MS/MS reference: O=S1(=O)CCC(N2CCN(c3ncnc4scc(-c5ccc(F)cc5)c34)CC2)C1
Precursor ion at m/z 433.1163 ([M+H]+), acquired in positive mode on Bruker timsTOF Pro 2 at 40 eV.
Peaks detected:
High (over 30%) at m/z 433.1163 [C20H22FN4O2S2+]	272.0660 [C14H11FN3S+].
Mid (5 to 30%) at m/z 341.1242 [C18H18FN4S+]	298.0809 [C16H13FN3S+]	274.0634	162.0592 [C6H12NO2S+].
Low (up to 5%) at m/z 246.0497 [C12H9FN3S+]	231.0397 [C12H8FN2S+]	188.0744 [C8H14NO2S+].
